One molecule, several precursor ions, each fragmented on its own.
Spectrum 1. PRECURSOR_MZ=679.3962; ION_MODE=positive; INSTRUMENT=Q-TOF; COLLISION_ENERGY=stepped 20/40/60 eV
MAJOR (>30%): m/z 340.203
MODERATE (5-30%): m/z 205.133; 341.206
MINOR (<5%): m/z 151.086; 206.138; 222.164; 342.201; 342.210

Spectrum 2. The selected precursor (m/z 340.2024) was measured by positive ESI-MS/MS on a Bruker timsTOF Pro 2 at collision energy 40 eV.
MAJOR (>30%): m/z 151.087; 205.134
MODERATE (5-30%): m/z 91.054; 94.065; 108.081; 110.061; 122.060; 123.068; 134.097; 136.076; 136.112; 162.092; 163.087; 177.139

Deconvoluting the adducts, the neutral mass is 339.1945 from 679.3962 as [2M+H]+, 339.1951 from 340.2024 as [M+H]+.
Question: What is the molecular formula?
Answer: C20H25N3O2
Question: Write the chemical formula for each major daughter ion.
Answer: from the [2M+H]+ precursor, 340.203 C20H26N3O2+, 205.133 C12H17N2O+
Question: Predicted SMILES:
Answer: Cn1ccc(CN2CCC(NC(=O)Cc3ccccc3)CC2)cc1=O
